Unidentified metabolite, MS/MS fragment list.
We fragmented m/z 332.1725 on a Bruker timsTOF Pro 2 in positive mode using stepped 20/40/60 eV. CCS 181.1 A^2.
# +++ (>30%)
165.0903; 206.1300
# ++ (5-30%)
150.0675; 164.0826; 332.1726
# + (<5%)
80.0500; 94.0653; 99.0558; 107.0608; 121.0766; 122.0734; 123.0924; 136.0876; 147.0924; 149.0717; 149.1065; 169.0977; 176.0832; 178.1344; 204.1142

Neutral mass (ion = [M+H]+): 332.1725 - 1.0073 = 331.1652 Da.
Q: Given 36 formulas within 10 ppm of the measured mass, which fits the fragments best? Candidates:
C13H22FN5O4 -1.1 ppm, 99%
C16H21N5O3 +2.4 ppm, 99%
C10H22N9O2P +5.5 ppm, 99%
Equal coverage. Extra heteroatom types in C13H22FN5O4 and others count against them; C16H21N5O3 stands (+2.4 ppm, RDBE 9).
Fragment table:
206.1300 C11H16N3O+, loss of C5H6N2O2
169.0977 C8H13N2O2+, loss of C8H9N3O
164.0826 C8H10N3O+, loss of C8H12N2O2
150.0675 C7H8N3O+, loss of C9H14N2O2
121.0766 C7H9N2+, loss of C9H13N3O3
Our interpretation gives N-(5-methyl-1,2-oxazol-3-yl)-2-{2-methyl-3-oxo-2H,3H,5H,6H,7H,8H-pyrido[4,3-c]pyridazin-6-yl}butanamide (C16H21N5O3): CCC(C(=O)Nc1cc(C)on1)N1CCc2nn(C)c(=O)cc2C1
